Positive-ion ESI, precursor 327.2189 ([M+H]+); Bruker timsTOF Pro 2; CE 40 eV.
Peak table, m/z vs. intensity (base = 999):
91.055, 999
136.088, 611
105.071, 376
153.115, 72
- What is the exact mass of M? 326.2107
- Which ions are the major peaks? 153.115 C7H13N4+; 136.088 C7H10N3+; 105.071 C8H9+; 91.055 C7H7+
- Substructure-indicative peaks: 91.055 = benzyl/tropylium
- Give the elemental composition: C19H26N4O
- Connectivity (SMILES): C(c1ccccc1)C(C(=O)NC1CCCn2nc(C)nc21)C(C)C
- Which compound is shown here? 2-benzyl-3-methyl-N-{2-methyl-5H,6H,7H,8H-[1,2,4]triazolo[1,5-a]pyridin-8-yl}butanamide
